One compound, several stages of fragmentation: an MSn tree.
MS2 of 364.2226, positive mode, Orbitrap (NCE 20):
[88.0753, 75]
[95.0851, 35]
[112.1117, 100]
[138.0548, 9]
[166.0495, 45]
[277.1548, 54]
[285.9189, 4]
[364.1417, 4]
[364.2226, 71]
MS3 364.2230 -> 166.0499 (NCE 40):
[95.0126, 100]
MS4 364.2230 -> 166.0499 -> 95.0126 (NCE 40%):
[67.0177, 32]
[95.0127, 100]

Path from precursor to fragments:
C19H30N3O4+ -(C11H22N2O)-> C8H8NO3+ -(C3H5NO)-> C5H3O2+
Q: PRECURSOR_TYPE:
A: [M+H]+
Q: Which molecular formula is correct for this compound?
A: C19H29N3O4
Q: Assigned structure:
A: CC(NC(=O)c1ccoc1)C(=O)NCC1(N2CCOCC2)CCCCC1
